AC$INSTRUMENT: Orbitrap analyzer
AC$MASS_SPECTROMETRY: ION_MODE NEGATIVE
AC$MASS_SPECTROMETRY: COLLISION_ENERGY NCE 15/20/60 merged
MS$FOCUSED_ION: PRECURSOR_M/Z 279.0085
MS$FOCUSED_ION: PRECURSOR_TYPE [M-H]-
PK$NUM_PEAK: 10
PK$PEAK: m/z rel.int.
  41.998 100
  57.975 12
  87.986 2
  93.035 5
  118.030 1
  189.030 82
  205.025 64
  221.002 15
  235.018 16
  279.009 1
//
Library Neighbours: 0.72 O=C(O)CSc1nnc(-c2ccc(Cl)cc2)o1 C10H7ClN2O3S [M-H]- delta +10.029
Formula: C11H8N2O5S
Fragments: 235.018 C10H7N2O3S-; 221.002 C9H5N2O3S-; 189.030 C9H5N2O3-; 93.035 C6H5O-
Neutral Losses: CO2 (carbon dioxide) to 235.018
Groups: carboxylic acid; thioether; benzene ring
Smiles: O=C(O)CSc1nnc(-c2ccc3c(c2)OCO3)o1
